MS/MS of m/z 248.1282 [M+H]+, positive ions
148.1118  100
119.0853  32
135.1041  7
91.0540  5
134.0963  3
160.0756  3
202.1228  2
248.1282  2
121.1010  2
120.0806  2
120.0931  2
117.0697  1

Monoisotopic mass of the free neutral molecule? 247.1208. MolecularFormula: C14H17NO3. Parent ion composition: C14H18NO3+. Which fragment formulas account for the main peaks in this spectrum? 148.1118 C10H14N+, 135.1041 C9H13N+, 119.0853 C9H11+. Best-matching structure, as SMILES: Cc1cc(C)c(N2CC(C(=O)O)CC2=O)c(C)c1. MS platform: Orbitrap ID-X. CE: NCE 45.
